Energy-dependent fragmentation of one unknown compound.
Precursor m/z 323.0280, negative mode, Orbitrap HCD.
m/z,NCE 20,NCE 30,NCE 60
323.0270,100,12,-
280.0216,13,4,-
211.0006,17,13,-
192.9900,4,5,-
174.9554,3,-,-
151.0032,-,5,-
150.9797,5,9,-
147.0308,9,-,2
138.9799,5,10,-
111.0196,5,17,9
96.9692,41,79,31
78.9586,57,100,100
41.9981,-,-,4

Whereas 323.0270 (C9H12N2O9P-) is the most intense fragment under gentle conditions, 78.9586 (O3P-) prevails under harsh ones.
Question: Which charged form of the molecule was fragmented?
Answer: [M-H]-
Question: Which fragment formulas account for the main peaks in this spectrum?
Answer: 280.0216 C8H11NO8P-, 211.0006 C5H8O7P-, 138.9799 C2H4O5P-, 111.0196 C4H3N2O2-, 96.9692 H2O4P-, 78.9586 O3P-
Question: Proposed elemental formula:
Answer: C9H13N2O9P
Question: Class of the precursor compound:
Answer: Pyrimidine ribonucleotides
Question: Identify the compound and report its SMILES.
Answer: O=c1ccn(C2OC(COP(=O)(O)O)C(O)C2O)c(=O)[nH]1
Question: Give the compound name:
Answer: Uridine 5'-monophosphate
